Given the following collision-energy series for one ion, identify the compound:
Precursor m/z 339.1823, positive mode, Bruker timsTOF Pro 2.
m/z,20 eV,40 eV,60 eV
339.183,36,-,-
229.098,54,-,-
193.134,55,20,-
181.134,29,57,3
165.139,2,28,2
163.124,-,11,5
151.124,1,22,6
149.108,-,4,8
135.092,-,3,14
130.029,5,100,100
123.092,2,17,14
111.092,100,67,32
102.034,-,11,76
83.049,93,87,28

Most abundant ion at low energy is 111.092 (C6H11N2+); at high energy it is 130.029 (C8H4NO+).
1. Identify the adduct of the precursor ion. [M+H]+
2. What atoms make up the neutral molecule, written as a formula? C19H22N4O2
3. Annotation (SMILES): Cc1nn(C)c(C)c1C1OCCC1CNC(=O)c1cccc(C#N)c1
4. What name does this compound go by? 3-cyano-N-{[(2S,3R)-2-(1,3,5-trimethyl-1H-pyrazol-4-yl)oxolan-3-yl]methyl}benzamide
